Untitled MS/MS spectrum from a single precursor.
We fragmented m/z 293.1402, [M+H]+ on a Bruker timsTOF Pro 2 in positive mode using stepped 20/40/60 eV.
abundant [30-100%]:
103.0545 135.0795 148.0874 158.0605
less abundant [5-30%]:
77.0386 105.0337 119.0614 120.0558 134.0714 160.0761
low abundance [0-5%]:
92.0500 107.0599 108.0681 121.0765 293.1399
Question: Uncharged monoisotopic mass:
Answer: 292.1324
Question: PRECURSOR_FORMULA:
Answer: C17H17N4O+
Question: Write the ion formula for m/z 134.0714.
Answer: C7H8N3+
Question: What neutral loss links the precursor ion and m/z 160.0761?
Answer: C7H7N3
Question: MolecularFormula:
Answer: C17H16N4O
Question: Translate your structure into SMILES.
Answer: c1ccc(-c2cnc(CN3CCc4cncnc4C3)o2)cc1
